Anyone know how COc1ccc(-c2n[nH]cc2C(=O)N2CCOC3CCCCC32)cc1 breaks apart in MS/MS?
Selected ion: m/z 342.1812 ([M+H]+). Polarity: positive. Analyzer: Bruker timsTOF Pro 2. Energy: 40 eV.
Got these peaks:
strong (>30%): 201.0669
medium (5-30%): 121.0654 142.1234 174.0557
weak (<5%): 81.0702 146.0609 179.0397 186.0431
CCS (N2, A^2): 182.5
